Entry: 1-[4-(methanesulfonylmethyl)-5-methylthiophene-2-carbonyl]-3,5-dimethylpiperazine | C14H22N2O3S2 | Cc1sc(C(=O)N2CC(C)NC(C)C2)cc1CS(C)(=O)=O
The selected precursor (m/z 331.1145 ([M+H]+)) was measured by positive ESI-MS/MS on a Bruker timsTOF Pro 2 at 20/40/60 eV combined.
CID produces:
331.115 <485> "C14H23N2O3S2+" / 274.058 <71> "C11H16NO3S2+" / 251.122 <129> "C13H19N2OS+" / 217.000 <999> "C8H9O3S2+" / 195.072 <29> "C10H13NOS+" / 138.014 <321> "C7H6OS+" / 137.007 <261> "C7H5OS+" / 110.019 <446> "C6H6S+" / 109.012 <93> "C6H5S+"
CCS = 177.8
